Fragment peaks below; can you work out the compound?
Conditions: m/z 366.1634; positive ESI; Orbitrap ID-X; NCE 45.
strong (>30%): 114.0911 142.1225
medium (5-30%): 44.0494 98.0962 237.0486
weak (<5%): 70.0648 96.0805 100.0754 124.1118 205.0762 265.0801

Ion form [M+H]+; neutral M computed as 366.1634 - 1.0073 = 365.1561.
Mass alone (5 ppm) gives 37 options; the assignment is C21H23N3OS, error -0.2 ppm, RDBE 12.
Major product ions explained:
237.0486 C14H9N2S+, loss of C7H15NO
142.1225 C8H16NO+, loss of C13H8N2S
114.0911 C6H12NO+, loss of C15H12N2S
98.0962 C6H12N+, loss of C15H12N2OS
44.0494 C2H6N+, loss of C19H18N2OS
Explained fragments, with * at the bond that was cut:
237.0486 *CN1c2ccccc2Sc2ccc(C#N)cc21
142.1225 *CCCN1CCC(O)CC1
114.0911 *CN1CCC(O)CC1
98.0962 *CN1CCC(*)CC1
Taken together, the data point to periciazine (C21H23N3OS; N#Cc1ccc2c(c1)N(CCCN1CCC(O)CC1)c1ccccc1S2).
